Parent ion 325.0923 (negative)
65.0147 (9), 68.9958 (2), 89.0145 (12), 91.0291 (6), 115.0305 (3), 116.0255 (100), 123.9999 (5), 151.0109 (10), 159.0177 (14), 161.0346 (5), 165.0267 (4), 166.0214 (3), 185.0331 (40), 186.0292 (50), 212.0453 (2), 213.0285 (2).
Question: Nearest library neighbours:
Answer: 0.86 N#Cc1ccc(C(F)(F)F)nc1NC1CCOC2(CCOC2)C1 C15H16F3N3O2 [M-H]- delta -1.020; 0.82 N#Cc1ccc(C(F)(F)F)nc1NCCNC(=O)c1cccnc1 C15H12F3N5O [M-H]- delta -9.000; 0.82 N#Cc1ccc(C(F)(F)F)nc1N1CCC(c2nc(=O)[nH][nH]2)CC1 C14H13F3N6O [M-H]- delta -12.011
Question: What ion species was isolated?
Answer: [M-H]-
Question: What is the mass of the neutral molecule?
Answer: 326.0991
Question: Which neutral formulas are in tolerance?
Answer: C14H13F3N4O2 (+1.6 ppm), C14H16F2N4OS (-5.3 ppm), C9H20ClN6O3P (-8.4 ppm), C13H15FN4O5 (-9.4 ppm); 69 CHNOPSFCl formulas within 10 ppm
Question: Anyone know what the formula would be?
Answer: C14H13F3N4O2
Question: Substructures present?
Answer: imide, nitrile, pyridine, trifluoromethyl
Question: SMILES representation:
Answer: CC(C)N1C(=O)CC(Nc2nc(C(F)(F)F)ccc2C#N)C1=O
Question: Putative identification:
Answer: 2-{[2,5-dioxo-1-(propan-2-yl)pyrrolidin-3-yl]amino}-6-(trifluoromethyl)pyridine-3-carbonitrile
Question: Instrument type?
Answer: Bruker timsTOF Pro 2
Question: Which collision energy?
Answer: 60 eV
Question: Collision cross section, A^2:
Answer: 170.3
